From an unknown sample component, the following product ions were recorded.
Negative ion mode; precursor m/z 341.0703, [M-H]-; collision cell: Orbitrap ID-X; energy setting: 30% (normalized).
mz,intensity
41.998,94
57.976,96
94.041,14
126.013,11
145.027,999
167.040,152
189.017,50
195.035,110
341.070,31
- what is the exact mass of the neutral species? 342.0762
- Parent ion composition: C14H12F3N4OS-
- Assigned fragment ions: 195.035 C7H7N4OS-; 167.040 C6H7N4S-; 145.027 C7H4F3-; 41.998 CNO-
- Peak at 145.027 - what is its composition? C7H4F3-
- For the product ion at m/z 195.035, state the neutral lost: C7H5F3
- Key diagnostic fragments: 41.998 = cyanate
- Formula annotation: C14H13F3N4OS
- how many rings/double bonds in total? 9
- Present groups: amide; benzene ring; trifluoromethyl
- Predicted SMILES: c1cccc(C(=O)NC2CN(c3nnc(C)s3)C2)c1C(F)(F)F
